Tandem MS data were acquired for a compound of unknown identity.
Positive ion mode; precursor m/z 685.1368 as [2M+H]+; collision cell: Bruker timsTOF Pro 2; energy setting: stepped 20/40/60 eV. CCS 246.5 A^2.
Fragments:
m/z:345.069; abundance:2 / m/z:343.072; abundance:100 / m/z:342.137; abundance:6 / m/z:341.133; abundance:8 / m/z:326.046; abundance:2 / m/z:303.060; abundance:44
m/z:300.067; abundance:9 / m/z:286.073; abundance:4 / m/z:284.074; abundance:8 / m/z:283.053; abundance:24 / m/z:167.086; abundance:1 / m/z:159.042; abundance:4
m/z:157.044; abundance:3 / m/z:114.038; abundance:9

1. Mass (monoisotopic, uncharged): 342.0650
2. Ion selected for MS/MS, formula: C30H27F6N4O4S2+
3. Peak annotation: 343.072 C15H14F3N2O2S+; 303.060 C15H12FN2O2S+; 159.042 C8H6F3+
4. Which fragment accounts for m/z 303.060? C15H12FN2O2S+
5. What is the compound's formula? C15H13F3N2O2S
6. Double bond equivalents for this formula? 9
7. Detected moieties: amide; benzene ring; thiophene; trifluoromethyl
8. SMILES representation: Cc1sc(C(N)=O)cc1NC(=O)Cc1ccc(C(F)(F)F)cc1
